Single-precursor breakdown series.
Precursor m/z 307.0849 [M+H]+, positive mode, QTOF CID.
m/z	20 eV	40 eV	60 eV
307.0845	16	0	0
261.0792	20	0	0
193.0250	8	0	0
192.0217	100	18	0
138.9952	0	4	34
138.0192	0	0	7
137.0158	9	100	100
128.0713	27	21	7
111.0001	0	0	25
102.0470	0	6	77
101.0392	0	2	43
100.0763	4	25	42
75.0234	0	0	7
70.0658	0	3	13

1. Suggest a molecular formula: C15H15ClN2O3
2. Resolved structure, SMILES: c1ccc(-c2cnc(CN3CCCC3C(=O)O)o2)cc1Cl
